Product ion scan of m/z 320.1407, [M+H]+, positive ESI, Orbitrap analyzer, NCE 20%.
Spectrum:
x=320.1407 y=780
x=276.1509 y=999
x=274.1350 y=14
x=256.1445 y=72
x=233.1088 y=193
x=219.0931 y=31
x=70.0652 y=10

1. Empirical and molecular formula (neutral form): C16H18FN3O3
2. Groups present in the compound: carboxylic acid; secondary amine; aniline nitrogen; benzene ring; pyridine; piperazine; aryl fluoride
3. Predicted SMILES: CCn1cc(C(=O)O)c(=O)c2cc(F)c(N3CCNCC3)cc21
4. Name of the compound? norfloxacin
